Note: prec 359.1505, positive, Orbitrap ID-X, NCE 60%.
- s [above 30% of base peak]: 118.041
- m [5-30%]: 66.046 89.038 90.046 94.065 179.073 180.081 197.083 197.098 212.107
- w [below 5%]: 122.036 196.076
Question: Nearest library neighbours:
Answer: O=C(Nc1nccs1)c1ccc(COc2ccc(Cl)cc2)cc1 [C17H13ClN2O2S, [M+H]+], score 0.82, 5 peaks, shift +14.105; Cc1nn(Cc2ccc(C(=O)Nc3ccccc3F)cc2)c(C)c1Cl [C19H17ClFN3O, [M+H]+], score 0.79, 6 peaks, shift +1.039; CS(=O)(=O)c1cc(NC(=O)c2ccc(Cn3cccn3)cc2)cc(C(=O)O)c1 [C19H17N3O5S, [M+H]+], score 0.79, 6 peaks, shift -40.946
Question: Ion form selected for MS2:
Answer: [M+H]+
Question: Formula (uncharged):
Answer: C21H18N4O2
Question: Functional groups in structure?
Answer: amide, methoxy, benzene ring
Question: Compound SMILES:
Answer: COc1ccccc1NC(=O)c1ccc(Cn2nnc3ccccc32)cc1
